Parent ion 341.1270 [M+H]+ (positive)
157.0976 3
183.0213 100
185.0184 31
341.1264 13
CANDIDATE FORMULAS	C16H21ClN2O4 (+2.2 ppm), C11H22Cl2N6O2 (+4.7 ppm), C13H21FO9 (+8.1 ppm), C15H18F2N4OS (+8.2 ppm), C17H24O3S2 (+8.9 ppm); 72 CHNOPSFCl formulas within 10 ppm
FORMULA	C16H21ClN2O4
FRAGMENTS	183.0213 C9H8ClO2+
SMILES	NC(=O)CN(Cc1cc(Cl)c2c(c1)OCCO2)CC1CCCO1
INSTRUMENT	Bruker timsTOF Pro 2
COLLISION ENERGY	20 eV
CCS	179.5
